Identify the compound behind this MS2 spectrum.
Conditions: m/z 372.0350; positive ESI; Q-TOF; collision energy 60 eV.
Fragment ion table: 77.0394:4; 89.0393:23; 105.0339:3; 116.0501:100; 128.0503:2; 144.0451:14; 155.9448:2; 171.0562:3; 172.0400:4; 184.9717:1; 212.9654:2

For [M+H]+ the neutral molecule weighs 372.0350 - 1.0073 = 371.0277.
Allowing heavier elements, C17H14BrN3O2 fits at +2.1 ppm (RDBE 12).
Consistent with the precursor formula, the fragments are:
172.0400 C10H6NO2+, loss of C7H9BrN2
171.0562 C10H7N2O+, loss of C7H8BrNO
144.0451 C9H6NO+, loss of C8H9BrN2O
116.0501 C8H6N+, loss of C9H9BrN2O2
77.0394 C6H5+, loss of C11H10BrN3O2; phenyl
The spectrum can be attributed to N-(5-bromopyridin-2-yl)-N-ethyl-2-phenyl-1,3-oxazole-4-carboxamide, C17H14BrN3O2, CCN(C(=O)c1coc(-c2ccccc2)n1)c1ccc(Br)cn1.
